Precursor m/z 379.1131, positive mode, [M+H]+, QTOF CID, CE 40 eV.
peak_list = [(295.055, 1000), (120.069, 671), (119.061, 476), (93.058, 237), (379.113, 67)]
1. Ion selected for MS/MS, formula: C18H20FN2O4S+
2. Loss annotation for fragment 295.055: C5H8O
3. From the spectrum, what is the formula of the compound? C18H19FN2O4S
4. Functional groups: aniline nitrogen, sulfonamide, benzene ring, pyridine, aryl fluoride
5. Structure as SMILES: n1ccc2c(c1)CCN2S(=O)(=O)c1ccc(OC2CCOCC2)c(F)c1
